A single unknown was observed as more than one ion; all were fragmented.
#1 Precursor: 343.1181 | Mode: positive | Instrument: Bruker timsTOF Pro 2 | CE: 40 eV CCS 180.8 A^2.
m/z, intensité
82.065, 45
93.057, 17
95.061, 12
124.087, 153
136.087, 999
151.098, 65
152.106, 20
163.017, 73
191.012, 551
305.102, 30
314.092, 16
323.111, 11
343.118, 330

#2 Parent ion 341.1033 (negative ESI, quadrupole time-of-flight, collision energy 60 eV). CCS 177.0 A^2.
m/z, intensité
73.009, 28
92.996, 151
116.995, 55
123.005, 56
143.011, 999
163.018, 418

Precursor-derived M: 342.1108 from 343.1181 as [M+H]+, 342.1106 from 341.1033 as [M-H]-.
- Give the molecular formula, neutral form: C15H14F4N4O
- Annotated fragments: from the [M-H]- precursor, 163.018 C7H3F4-, 143.011 C7H2F3-, 123.005 C7HF2-
- Proposed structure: O=C(NCc1nnc2n1CCCC2)c1ccc(C(F)(F)F)c(F)c1
- Identify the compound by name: 3-fluoro-N-({5H,6H,7H,8H-[1,2,4]triazolo[4,3-a]pyridin-3-yl}methyl)-4-(trifluoromethyl)benzamide
